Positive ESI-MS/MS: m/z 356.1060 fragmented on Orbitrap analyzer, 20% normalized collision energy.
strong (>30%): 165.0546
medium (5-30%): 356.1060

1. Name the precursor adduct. [M+H]+
2. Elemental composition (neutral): C18H17N3O3S
3. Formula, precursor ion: C18H18N3O3S+
4. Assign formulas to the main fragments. 165.0546 C9H9O3+
5. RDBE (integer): 12
6. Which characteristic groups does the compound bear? amide; methoxy; benzene ring
7. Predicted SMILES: COc1cccc(OC)c1C(=O)Nc1nnc(-c2ccccc2C)s1
8. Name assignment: 2,6-dimethoxy-N-[5-(2-methylphenyl)-1,3,4-thiadiazol-2-yl]benzamide
